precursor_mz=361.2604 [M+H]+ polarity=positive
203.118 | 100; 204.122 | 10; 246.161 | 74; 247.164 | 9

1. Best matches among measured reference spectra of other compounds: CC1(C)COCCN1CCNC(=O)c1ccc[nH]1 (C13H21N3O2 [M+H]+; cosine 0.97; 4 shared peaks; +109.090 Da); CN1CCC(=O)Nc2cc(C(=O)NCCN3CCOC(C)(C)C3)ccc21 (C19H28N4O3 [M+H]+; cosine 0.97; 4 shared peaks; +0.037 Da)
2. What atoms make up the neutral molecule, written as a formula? C20H32N4O2
3. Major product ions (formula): 246.161 C14H20N3O+; 203.118 C12H15N2O+
4. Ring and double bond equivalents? 7
5. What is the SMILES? CC1CCN(c2ccc(C(=O)NCCN3CCOCC3(C)C)cn2)CC1
6. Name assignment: N-[2-(3,3-dimethylmorpholin-4-yl)ethyl]-6-(4-methylpiperidin-1-yl)pyridine-3-carboxamide
7. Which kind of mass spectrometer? Bruker timsTOF Pro 2
8. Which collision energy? 40 eV
9. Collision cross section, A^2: 197.4
